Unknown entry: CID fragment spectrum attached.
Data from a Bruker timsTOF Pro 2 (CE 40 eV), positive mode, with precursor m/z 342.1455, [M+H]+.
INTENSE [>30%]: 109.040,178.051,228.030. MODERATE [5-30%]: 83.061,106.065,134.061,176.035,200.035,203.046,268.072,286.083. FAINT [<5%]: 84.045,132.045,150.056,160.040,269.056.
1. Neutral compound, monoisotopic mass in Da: 341.1376
2. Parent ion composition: C18H20N3O4+
3. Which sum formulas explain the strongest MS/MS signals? 286.083 C14H12N3O4+, 268.072 C14H10N3O3+, 178.051 C9H8NO3+, 176.035 C9H6NO3+, 134.061 C8H8NO+, 109.040 C5H5N2O+, 106.065 C7H8N+, 83.061 C4H7N2+
4. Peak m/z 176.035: C9H6NO3+
5. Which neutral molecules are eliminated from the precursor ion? C4H8 (butene) to 286.083
6. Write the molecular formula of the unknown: C18H19N3O4
7. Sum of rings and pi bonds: 11
8. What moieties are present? carboxylic acid; amide; benzene ring; furan; pyrazole
9. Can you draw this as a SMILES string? Cc1c(C(=O)Nc2ccc3oc(C(=O)O)cc3c2)cnn1C(C)(C)C
